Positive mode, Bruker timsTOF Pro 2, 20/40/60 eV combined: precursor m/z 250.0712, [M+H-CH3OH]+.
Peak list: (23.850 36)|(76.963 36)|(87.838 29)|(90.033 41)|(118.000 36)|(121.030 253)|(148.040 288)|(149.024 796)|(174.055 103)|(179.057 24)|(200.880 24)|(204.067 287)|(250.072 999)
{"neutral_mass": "281.0899", "formula": "C13H15NO6", "fragments": "204.067 C11H10NO3+, 149.024 C8H5O3+, 148.040 C8H6NO2+", "name": "2-[(1,3-dioxaindan-5-yl)formamido]-4-methoxybutanoic acid", "smiles": "COCCC(NC(=O)c1ccc2c(c1)OCO2)C(=O)O"}
